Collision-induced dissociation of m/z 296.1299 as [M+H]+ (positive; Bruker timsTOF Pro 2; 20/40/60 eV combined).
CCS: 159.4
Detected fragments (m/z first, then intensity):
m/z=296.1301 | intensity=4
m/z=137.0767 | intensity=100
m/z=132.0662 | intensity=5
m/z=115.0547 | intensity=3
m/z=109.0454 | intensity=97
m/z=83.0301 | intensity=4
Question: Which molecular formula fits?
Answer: C15H18FNO4
Question: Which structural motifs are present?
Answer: carboxylic acid, amide, benzene ring, morpholine, aryl fluoride
Question: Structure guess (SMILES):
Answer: CC(C)(C(=O)N1CCOC(C(=O)O)C1)c1ccccc1F
Question: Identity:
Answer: 4-[2-(2-fluorophenyl)-2-methylpropanoyl]morpholine-2-carboxylic acid
